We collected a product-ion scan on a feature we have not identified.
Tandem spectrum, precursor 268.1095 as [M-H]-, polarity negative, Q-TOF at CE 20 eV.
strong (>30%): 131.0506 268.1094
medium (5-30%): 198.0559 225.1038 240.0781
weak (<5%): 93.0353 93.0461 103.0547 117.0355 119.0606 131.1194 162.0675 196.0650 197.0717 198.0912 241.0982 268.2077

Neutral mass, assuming [M-H]-: 268.1095 + 1.0073 = 269.1168 Da.
10 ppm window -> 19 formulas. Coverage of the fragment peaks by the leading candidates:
C7H17ClFN7O +0.2 ppm, 89%
C15H15N3O2 +1.3 ppm, 97%
C12H16FN3O3 -2.9 ppm, 93%
C13H20NO3P -4.8 ppm, 86%
C15H15N3O2 accounts for the largest share of fragment intensity and is selected (+1.3 ppm, RDBE 10).
Product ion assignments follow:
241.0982 C14H13N2O2-, loss of hydrogen cyanide (CHN)
240.0781 C13H10N3O2-, loss of ethylene (C2H4)
225.1038 C14H13N2O-, loss of isocyanic acid (CHNO)
196.0650 C12H8N2O-, loss of C3H6NO
162.0675 C8H8N3O-, loss of C7H6O
131.0506 C9H7O-, loss of C6H7N3O
93.0353 C6H5O-, loss of C9H9N3O
Which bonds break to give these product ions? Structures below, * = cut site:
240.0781 *n1nccc1NC(=O)C1=Cc2ccccc2OC1
162.0675 *C=C(*)C(=O)Nc1ccnn1CC
131.0506 *C1=Cc2ccccc2OC1
93.0353 *Oc1ccccc1*
Match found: C15H15N3O2 / CCn1nccc1NC(=O)C1=Cc2ccccc2OC1
